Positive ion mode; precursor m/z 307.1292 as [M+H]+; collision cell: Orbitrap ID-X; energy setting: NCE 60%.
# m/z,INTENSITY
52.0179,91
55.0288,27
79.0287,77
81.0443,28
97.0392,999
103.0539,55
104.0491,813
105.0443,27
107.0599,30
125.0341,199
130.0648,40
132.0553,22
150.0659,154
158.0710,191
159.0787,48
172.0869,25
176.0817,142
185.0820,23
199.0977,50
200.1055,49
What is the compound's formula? C16H14N6O
State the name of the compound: [3-PHENYL-5,6-DIHYDRO[1,2,4]TRIAZOLO[4,3-A]PYRAZIN-7(8H)-YL](2-PYRAZINYL)METHANONE
Putative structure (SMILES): O=C(c1cnccn1)N1CCn2c(nnc2-c2ccccc2)C1
